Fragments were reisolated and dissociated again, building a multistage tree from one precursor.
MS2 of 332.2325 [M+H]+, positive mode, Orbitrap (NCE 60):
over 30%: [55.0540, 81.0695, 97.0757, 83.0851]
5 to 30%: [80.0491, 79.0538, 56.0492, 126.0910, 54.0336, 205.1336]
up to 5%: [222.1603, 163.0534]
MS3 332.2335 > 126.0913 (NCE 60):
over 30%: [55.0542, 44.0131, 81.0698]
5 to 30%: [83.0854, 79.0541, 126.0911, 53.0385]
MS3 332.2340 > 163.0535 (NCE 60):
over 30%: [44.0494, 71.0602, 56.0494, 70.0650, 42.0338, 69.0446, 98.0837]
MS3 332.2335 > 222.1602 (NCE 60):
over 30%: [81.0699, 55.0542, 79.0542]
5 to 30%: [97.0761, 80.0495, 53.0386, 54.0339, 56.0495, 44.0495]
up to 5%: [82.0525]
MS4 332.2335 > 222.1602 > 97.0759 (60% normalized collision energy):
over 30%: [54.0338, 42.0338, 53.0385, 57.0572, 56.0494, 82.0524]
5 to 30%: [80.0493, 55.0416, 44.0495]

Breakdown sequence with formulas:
C19H30N3O2+ -(C12H18N2O)-> C7H12NO+
C19H30N3O2+ -(C7H10O)-> C12H20N3O+ -(C7H11NO)-> C5H9N2+
Q: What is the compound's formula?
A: C19H29N3O2
Q: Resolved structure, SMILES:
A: O=C(CC1CCCC1)NC1CCC(c2nc(CC3CC3)no2)CC1
